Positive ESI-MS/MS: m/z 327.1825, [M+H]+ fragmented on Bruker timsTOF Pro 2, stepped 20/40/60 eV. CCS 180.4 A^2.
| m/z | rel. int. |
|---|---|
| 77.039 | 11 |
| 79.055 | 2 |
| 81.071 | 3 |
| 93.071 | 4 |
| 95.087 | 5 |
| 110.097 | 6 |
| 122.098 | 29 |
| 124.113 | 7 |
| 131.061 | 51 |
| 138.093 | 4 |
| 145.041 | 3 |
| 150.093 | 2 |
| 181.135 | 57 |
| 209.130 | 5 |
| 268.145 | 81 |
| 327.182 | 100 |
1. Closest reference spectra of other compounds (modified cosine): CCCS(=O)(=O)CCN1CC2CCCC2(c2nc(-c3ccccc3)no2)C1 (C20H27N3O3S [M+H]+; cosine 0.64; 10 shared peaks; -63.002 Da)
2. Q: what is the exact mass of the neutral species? 326.1743
3. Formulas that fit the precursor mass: C10H24ClFN8O (+2.0 ppm), C17H27ClN2O2 (-2.7 ppm), C18H22N4O2 (+2.9 ppm), C23H22N2 (-9.4 ppm), C12H27ClN4O4 (+9.6 ppm); 32 CHNOPSFCl formulas within 10 ppm
4. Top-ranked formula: C18H22N4O2
5. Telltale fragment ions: 77.039 = phenyl
6. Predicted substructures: amide; tertiary amine; benzene ring; pyrrolidine
7. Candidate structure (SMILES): c1(-c2noc(C34CCCC3CN(CC(=O)NC)C4)n2)ccccc1
